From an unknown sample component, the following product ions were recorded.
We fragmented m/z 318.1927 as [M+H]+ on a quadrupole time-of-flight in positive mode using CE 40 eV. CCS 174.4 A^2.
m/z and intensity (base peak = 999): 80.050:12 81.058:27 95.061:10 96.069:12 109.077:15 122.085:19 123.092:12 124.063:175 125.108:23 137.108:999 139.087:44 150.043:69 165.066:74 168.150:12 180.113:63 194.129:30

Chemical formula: C16H23N5O2
Compound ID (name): 1-(2-methoxy-5-methylpyridin-3-yl)-3-[2-(1,3,5-trimethyl-1H-pyrazol-4-yl)ethyl]urea
Canonical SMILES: COc1ncc(C)cc1NC(=O)NCCc1c(C)nn(C)c1C
